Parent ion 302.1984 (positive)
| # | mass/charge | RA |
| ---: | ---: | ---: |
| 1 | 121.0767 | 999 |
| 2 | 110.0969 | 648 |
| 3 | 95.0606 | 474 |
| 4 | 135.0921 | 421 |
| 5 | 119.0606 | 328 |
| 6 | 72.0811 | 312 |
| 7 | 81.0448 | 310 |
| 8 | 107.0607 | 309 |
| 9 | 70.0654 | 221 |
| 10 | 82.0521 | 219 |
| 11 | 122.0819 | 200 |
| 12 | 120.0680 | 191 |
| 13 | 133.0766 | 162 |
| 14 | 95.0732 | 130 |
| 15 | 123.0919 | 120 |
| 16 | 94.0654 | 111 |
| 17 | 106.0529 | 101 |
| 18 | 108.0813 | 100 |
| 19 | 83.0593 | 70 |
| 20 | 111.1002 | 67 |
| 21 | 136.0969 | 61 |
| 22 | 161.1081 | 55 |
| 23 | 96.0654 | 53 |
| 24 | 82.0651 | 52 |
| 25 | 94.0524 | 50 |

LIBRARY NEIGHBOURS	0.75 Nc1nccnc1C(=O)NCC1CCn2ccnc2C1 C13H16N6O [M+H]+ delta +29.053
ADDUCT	[M+H]+
FORMULA	C16H23N5O
FRAGMENTS	135.0921 C8H11N2+, 121.0767 C7H9N2+, 119.0606 C7H7N2+, 110.0969 C7H12N+, 95.0606 C5H7N2+
SMILES	CC(c1nc(C2CC2)no1)N(C)CC1CCc2nccn2C1
NAME	[1-(3-cyclopropyl-1,2,4-oxadiazol-5-yl)ethyl]({5H,6H,7H,8H-imidazo[1,2-a]pyridin-6-yl}methyl)methylamine
INSTRUMENT	Bruker timsTOF Pro 2
COLLISION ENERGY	60 eV
CCS	170.2
